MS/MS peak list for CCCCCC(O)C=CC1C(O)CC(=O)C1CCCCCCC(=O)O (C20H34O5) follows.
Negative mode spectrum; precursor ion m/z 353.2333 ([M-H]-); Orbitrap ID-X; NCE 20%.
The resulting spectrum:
# large (>30%)
235.1328 [C14H19O3-],317.2109 [C20H29O3-]
# medium (5-30%)
335.2219 [C20H31O4-]
# small (<5%)
273.2211 [C19H29O-],353.2319 [C20H33O5-]
